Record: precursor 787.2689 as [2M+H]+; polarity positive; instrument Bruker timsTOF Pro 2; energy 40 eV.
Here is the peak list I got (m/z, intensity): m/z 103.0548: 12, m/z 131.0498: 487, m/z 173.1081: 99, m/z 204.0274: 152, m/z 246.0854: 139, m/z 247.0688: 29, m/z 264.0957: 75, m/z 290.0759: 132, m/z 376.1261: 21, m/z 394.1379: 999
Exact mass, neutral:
393.1300
Provide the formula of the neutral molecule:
C19H18F3N3O3
What's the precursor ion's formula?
C38H37F6N6O6+
Assigned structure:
O=C1CC(c2ccccc2)N(C(=O)c2ccc(OCC(F)(F)F)nc2)CCN1
